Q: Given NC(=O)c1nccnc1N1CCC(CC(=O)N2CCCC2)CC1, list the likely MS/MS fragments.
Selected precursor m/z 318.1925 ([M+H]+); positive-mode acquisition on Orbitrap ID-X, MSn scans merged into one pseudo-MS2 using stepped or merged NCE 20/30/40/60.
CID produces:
(55.054 36%) C4H7+;(97.040 9%);(98.060 39%) C5H8NO+;(170.071 31%) C10H8N3+;(180.138 100%) C11H18NO+;(188.082 65%) C10H10N3O+;(301.166 20%) C16H21N4O2+;(318.193 40%) C16H24N5O2+
